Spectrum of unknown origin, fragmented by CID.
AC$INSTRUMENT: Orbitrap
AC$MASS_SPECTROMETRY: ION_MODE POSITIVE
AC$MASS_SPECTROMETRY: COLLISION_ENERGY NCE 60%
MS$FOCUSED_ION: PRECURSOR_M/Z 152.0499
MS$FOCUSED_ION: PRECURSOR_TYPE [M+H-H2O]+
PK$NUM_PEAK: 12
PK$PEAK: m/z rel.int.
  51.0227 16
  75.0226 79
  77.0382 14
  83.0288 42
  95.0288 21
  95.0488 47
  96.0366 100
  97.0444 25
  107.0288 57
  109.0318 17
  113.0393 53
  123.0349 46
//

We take [M+H-H2O]+, so the intact neutral weighs 152.0499 + 17.0033 = 169.0532 Da.
Entry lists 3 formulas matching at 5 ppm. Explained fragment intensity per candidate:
C11H7NO +2.5 ppm, 21%
C8H8FNO2 -4.3 ppm, 91%
Under C8H8FNO2, m/z 96.0366 reads as C6H5F+; under C11H7NO it has no valid formula.
Top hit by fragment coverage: C8H8FNO2 [-4.3 ppm, RDBE 5]
Product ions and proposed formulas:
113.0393 C6H6FO+, loss of C2HN
107.0288 C7H4F+, loss of CH3NO
96.0366 C6H5F+, loss of C2H2NO
95.0488 C6H7O+, loss of C2FN
75.0226 C6H3+, loss of C2H4FNO
Result: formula C8H8FNO2, SMILES C(=O)(O)c1cc(F)ccc1NC
